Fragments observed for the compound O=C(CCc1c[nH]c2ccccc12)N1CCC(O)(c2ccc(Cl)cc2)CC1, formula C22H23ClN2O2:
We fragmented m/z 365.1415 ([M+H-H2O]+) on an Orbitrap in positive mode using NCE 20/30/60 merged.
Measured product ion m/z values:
Dominant [> 30 %]: [130.065, 172.076, 177.047, 201.102]
Intermediate [5–30 %]: [55.018, 141.069, 142.077, 156.080, 158.096, 194.073, 213.103, 365.143]
